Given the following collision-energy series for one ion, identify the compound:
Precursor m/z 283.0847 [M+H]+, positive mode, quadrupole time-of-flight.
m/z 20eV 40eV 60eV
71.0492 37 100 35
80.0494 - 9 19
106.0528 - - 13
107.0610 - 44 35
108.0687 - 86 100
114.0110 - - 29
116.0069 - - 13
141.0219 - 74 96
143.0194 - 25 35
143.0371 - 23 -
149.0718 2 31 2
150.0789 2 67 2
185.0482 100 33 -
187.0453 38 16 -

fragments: 185.0482 C8H10ClN2O+; 150.0789 C8H10N2O+; 149.0718 C8H9N2O+; 143.0371 C6H8ClN2+; 141.0219 C6H6ClN2+; 107.0610 C6H7N2+; 106.0528 C6H6N2+; 80.0494 C5H6N+
formula: C13H15ClN2O3
smiles: CC(=O)Nc1ccc(NC(=O)C2CCCO2)cc1Cl
name: N-(3-chloro-4-acetamidophenyl)oxolane-2-carboxamide
